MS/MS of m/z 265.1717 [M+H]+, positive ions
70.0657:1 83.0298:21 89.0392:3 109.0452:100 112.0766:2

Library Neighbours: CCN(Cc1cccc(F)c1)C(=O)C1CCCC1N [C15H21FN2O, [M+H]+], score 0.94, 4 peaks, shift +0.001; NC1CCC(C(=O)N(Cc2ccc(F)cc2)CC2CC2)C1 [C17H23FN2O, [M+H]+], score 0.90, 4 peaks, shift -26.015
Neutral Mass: 264.1638
Formula: C15H21FN2O
Fragments: 109.0452 C7H6F+
Smiles: CCC(NC1CCC(=O)N(C)C1)c1ccccc1F
Instrument: Bruker timsTOF Pro 2
Collision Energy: 60 eV
Ccs: 161.9
